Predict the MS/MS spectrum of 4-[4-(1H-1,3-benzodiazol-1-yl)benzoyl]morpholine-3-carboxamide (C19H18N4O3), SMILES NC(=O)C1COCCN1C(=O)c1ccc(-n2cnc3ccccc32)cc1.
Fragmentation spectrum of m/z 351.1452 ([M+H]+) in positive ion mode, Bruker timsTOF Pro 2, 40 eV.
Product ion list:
193.077 15% C13H9N2+
194.085 78% C13H10N2+
208.100 7%
221.071 34% C14H9N2O+
223.086 8% C14H11N2O+
238.099 3% C14H12N3O+
239.082 9%
250.098 13% C15H12N3O+
266.093 8%
306.124 21% C18H16N3O2+
308.139 23% C18H18N3O2+
351.146 100% C19H19N4O3+
CCS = 190.6
